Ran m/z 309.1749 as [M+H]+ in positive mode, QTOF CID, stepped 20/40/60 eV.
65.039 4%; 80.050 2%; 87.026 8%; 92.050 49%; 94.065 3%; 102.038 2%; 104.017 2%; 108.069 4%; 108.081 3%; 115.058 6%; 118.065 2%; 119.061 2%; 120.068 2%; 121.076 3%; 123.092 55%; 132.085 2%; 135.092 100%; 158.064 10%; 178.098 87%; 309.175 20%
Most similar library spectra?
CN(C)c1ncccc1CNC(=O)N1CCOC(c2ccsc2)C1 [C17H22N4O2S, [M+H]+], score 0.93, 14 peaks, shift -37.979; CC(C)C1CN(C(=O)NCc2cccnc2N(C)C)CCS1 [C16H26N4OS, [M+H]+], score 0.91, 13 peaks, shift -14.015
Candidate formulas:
C15H24N4OS (+1.8 ppm), C13H26FN2O3P (+3.6 ppm), C7H20F4N8O (-6.5 ppm), C17H25ClN2O (+6.8 ppm), C8H21FN10S (+6.8 ppm); 21 CHNOPSFCl formulas within 10 ppm
Candidate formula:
C15H24N4OS
Identify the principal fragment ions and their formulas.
178.098 C9H12N3O+, 158.064 C7H12NOS+, 135.092 C8H11N2+, 123.092 C7H11N2+, 115.058 C6H11S+, 108.069 C6H8N2+, 92.050 C6H6N+, 87.026 C4H7S+
Anyone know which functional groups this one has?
urea, thioether, pyridine
Which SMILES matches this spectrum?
CC1SCCN(C(=O)NCc2cccnc2N(C)C)C1C
